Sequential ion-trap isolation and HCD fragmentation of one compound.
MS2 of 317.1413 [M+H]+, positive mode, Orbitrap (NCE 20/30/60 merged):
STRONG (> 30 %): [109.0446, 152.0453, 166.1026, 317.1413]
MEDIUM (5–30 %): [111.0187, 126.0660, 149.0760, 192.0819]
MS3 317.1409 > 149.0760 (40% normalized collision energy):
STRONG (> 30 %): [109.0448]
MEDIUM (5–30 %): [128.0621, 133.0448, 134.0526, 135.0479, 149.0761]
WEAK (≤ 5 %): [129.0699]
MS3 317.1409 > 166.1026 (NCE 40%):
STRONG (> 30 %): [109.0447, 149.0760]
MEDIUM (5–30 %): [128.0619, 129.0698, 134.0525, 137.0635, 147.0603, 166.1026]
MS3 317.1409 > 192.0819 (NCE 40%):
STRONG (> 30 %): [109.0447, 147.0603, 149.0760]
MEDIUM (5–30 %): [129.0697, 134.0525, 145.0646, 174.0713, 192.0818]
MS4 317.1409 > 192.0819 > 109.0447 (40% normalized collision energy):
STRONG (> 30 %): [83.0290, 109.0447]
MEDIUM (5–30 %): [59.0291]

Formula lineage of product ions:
C16H18FN4O2+ -(C6H8N4O2)-> C10H10F+
C16H18FN4O2+ -(C6H5N3O2)-> C10H13FN+
C16H18FN4O2+ -(C5H7N3O)-> C11H11FNO+ -(C4H5NO)-> C7H6F+
FORMULA: C16H17FN4O2
SMILES: c1nc(NC(=O)N2CCc3cccc(F)c3C2C)cc(OC)n1
